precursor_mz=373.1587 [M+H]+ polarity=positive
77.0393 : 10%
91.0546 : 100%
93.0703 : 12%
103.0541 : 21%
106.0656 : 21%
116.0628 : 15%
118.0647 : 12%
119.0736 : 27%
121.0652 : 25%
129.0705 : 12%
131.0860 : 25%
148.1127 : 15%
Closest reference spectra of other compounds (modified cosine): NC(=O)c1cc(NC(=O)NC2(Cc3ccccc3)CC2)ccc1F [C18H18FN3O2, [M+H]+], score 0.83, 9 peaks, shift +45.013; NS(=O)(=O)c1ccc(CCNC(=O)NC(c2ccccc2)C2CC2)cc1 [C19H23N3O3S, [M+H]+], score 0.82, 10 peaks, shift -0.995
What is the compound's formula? C20H24N2O3S
Annotate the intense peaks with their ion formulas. 148.1127 C10H14N+, 131.0860 C10H11+, 119.0736 C8H9N+, 103.0541 C8H7+, 91.0546 C7H7+
Which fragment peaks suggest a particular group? 91.0546 = benzyl/tropylium, 77.0393 = phenyl
Detected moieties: sulfone, urea, benzene ring
Structure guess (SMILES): CC(NC(=O)NCC1(c2ccccc2)CC1)c1ccc(S(C)(=O)=O)cc1
Which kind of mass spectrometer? Bruker timsTOF Pro 2
Which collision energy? 60 eV
Collision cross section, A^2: 192.9
